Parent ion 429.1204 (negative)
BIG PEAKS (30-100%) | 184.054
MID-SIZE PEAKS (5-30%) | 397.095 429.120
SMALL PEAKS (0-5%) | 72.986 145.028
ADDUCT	[M-H]-
CANDIDATE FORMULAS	C20H27FO5S2 (-1.7 ppm), C18H21F3N4O3S (-2.3 ppm), C16H24F2O11 (-2.3 ppm), C16H26ClF6O2P (+3.2 ppm), C10H22F4N6O6S (+4.4 ppm); 247 CHNOPSFCl formulas within 10 ppm
FORMULA	C18H21F3N4O3S
FRAGMENTS	397.095 C17H16F3N4O2S-
GROUPS	methoxy; urea; benzene ring; trifluoromethyl
SMILES	c1(C2CCOCC2)nnc(NC(=O)NC(COC)c2cccc(C(F)(F)F)c2)s1
NAME	1-{2-methoxy-1-[3-(trifluoromethyl)phenyl]ethyl}-3-[5-(oxan-4-yl)-1,3,4-thiadiazol-2-yl]urea
INSTRUMENT	Bruker timsTOF Pro 2
COLLISION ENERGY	20/40/60 eV combined
CCS	217.6
